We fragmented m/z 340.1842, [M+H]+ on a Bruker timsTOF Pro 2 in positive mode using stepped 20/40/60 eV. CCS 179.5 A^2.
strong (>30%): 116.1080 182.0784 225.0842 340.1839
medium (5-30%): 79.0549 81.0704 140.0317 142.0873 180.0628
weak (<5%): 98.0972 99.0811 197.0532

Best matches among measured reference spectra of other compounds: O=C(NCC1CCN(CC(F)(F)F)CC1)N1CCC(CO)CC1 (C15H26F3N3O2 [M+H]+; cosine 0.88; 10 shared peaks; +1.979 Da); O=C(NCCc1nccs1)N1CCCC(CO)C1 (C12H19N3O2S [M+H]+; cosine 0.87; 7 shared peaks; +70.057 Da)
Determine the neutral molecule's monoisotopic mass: 339.1758
Candidate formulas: C17H23F2N3O2 (+3.2 ppm), C12H24ClF2N7 (+5.7 ppm), C12H26FN5O3S (+8.5 ppm); 31 CHNOPSFCl formulas within 10 ppm
What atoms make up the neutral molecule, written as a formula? C17H23F2N3O2
Going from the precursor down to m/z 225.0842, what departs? C6H13NO
In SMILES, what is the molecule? O=C(NC1CCN(c2c(F)cccc2F)C1)N1CCC(CO)CC1
Which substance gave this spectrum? N-[1-(2,6-difluorophenyl)pyrrolidin-3-yl]-4-(hydroxymethyl)piperidine-1-carboxamide
